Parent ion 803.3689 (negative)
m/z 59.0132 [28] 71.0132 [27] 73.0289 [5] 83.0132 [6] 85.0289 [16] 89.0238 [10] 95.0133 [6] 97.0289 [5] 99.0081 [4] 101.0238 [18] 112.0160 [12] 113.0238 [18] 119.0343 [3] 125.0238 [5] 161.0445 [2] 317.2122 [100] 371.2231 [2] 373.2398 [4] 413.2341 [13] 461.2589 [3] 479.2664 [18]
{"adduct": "[M-H]-", "formula": "C38H60O18", "class": "Lipids and lipid-like molecules / Prenol lipids", "smiles": "C=C1CC23CCC4C(C)(C(=O)O)CCCC4(C)C2CCC1(OC1OC(CO)C(O)C(OC2OC(CO)C(O)C(O)C2O)C1OC1OC(CO)C(O)C(O)C1O)C3", "name": "Rebaudioside B", "main_family": "Asteraceae", "instrument": "Orbitrap ID-X", "collision_energy": "60% (normalized)"}
